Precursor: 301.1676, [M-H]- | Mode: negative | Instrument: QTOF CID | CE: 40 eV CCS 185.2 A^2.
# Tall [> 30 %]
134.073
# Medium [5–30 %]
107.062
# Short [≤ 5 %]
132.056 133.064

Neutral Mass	302.1743
Candidate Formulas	C11H25F3N4S (-1.1 ppm), C13H23FN4O3 (-1.8 ppm), C16H22N4O2 (+2.0 ppm), C9H19FN10O (+7.1 ppm); 15 CHNOPSFCl formulas within 10 ppm
Formula	C16H22N4O2
Groups	urea; pyrimidine
Smiles	O=C(Nc1cnc(C2CC2)nc1)NC1CCOC(C2CC2)C1
Name	3-(2-cyclopropyloxan-4-yl)-1-(2-cyclopropylpyrimidin-5-yl)urea
